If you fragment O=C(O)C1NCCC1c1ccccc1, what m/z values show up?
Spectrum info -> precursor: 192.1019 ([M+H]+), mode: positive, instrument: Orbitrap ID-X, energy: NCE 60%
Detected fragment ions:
79.054 (6, C6H7+), 91.054 (42, C7H7+), 103.054 (13, C8H7+), 104.050 (7), 105.070 (24, C8H9+), 115.055 (68, C9H7+), 117.070 (100, C9H9+), 118.065 (5, C8H8N+), 128.062 (27, C10H8+), 129.070 (41, C10H9+), 144.081 (13, C10H10N+), 146.097 (46, C10H12N+)
